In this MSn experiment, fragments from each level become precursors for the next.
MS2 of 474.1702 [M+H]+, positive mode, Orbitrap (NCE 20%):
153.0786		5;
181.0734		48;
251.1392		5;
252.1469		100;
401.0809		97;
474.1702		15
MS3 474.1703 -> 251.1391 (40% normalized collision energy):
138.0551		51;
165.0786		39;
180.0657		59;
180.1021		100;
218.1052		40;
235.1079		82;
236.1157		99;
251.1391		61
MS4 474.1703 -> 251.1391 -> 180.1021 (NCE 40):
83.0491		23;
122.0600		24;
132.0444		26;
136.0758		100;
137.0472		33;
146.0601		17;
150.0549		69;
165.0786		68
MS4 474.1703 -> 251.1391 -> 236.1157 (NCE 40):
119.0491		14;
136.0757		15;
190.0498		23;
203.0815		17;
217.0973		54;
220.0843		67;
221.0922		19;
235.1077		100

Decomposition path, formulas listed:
C23H28N3O6S+ -(C10H9NO3S)-> C13H19N2O3+ -(C3H5NO)-> C10H14NO2+
C23H28N3O6S+ -(C10H9NO3S)-> C13H19N2O3+ -(CH3)-> C12H16N2O3+
What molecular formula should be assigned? C23H27N3O6S. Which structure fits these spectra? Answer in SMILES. CCN(CC)C(=O)c1cc(NS(=O)(=O)c2ccc3[nH]c(=O)cc(C)c3c2)c(OC)c(OC)c1.
